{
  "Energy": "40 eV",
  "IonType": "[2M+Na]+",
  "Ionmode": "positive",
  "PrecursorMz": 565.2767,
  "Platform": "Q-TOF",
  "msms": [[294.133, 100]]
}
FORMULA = C14H17N5O
FRAGMENTS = 294.133 C14H17N5NaO+
